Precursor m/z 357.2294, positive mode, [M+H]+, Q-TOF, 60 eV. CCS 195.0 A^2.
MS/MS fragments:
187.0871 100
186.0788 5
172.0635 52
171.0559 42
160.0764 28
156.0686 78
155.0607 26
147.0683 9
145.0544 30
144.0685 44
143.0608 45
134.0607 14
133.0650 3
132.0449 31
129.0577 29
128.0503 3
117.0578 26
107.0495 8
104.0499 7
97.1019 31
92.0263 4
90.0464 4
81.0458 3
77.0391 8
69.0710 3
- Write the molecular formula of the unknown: C20H28N4O2
- In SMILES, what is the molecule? C1CC(N(C)C(=O)NCc2ccn(-c3ccc(OC)cc3)n2)CCC1C
